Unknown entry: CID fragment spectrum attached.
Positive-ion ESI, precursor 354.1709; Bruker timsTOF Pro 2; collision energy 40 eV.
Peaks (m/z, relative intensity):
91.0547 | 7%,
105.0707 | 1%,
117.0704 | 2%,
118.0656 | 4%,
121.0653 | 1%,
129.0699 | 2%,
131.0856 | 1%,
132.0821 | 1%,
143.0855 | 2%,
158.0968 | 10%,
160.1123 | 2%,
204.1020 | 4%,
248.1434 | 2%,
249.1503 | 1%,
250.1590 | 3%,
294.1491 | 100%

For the [M+H]+ case the neutral comes to 354.1709 - 1.0073 = 353.1636 Da.
Candidates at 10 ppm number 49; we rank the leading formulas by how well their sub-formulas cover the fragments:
C14H23N7O2S +0.6 ppm, 100%
C21H23NO4 +2.6 ppm, 100%
C19H20FN5O -4.4 ppm, 100%
C16H24ClN5O2 +5.0 ppm, 100%
Result: C21H23NO4 (+2.6 ppm, RDBE 11). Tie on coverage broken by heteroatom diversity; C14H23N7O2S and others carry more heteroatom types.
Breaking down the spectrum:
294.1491 C19H20NO2+, loss of C2H4O2
204.1020 C12H14NO2+, loss of C9H10O2
158.0968 C11H12N+, loss of C10H12O4
118.0656 C8H8N+, loss of C13H16O4
91.0547 C7H7+, loss of C14H17NO4; benzyl/tropylium
The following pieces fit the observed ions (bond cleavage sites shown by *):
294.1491 *OC(C(=O)N1CCC(*)(c2ccccc2)CC1)c1ccccc1
204.1020 *N1CCC(C(=O)O)(c2ccccc2)CC1
158.0968 *N1CCC(*)(c2ccccc2)CC1
91.0547 *C(*)c1ccccc1
The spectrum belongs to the C21H23NO4 compound COC(C(=O)N1CCC(C(=O)O)(c2ccccc2)CC1)c1ccccc1.
